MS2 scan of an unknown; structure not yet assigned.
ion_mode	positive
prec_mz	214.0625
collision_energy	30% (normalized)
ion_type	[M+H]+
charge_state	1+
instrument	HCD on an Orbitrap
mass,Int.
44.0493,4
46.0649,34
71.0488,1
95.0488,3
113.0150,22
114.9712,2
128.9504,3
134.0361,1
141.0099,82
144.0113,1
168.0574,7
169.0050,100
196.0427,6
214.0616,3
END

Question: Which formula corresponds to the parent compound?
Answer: C10H12ClNO2
Question: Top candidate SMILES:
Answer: CN(C)C(C(=O)O)c1ccc(Cl)cc1
